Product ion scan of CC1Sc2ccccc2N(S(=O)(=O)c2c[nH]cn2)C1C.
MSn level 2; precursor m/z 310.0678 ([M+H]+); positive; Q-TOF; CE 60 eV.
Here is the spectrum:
- large: 130.0654; 131.0731; 149.0296; 150.0369; 164.0532
- medium: 104.0498; 109.0111; 117.0577; 118.0652; 136.0219; 146.0968; 163.0452
CCS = 167.1
